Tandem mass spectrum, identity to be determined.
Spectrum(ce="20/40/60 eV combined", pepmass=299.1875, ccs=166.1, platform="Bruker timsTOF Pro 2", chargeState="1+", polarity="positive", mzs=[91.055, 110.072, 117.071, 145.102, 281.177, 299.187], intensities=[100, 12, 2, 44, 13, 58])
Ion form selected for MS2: [M+H]+
Deduce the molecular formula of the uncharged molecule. C17H22N4O
Which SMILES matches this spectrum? Cn1ncnc1CCNC(=O)C1(Cc2ccccc2)CCC1
